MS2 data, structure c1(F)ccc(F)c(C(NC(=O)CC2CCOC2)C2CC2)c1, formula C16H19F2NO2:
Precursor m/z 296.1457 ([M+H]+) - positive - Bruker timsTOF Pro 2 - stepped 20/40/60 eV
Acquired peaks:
LARGE:
296.1453 [C16H20F2NO2+]	167.0670 [C10H9F2+]	127.0358 [C7H5F2+]
MEDIUM:
184.0935 [C10H12F2N+]	149.0748 [C10H10F+]	139.0358 [C8H5F2+]	69.0330 [C4H5O+]
